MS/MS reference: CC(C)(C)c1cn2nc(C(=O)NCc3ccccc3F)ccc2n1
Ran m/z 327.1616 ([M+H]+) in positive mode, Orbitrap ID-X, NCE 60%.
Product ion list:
Dominant, over 30%	109.0445 [C7H6F+]
Intermediate, 5 to 30%	176.1181 [C10H14N3+] / 161.0946 [C9H11N3+] / 160.0867 [C9H10N3+] / 123.0238 / 120.0554 [C6H6N3+] / 57.0697 [C4H9+]
Minor, up to 5%	72.0805
